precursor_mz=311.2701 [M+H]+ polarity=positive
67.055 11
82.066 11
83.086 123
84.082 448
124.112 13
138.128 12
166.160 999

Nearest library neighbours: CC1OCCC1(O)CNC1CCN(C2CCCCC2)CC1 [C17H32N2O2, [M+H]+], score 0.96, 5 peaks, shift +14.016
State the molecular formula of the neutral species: C18H34N2O2
Which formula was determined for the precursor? C18H35N2O2+
Diagnostic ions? 84.082 = tetrahydropyridinium (piperidine type)
SMILES: CCOC1CC(O)(CNC2CCN(C3CCCCC3)CC2)C1
MS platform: Bruker timsTOF Pro 2
Collision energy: 40 eV
Collision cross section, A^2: 176.6
